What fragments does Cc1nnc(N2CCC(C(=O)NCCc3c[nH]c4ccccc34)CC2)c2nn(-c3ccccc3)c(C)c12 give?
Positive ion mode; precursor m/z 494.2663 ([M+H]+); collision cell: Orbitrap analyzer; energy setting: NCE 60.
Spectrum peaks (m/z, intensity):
ion 252.1239: 100
ion 306.1709: 91
ion 334.1655: 72
ion 144.0806: 30
ion 278.1401: 29
ion 494.2617: 13
ion 225.1131: 10
ion 305.1621: 9
ion 223.0978: 9
ion 240.1233: 8
ion 112.0755: 8
ion 333.1818: 6
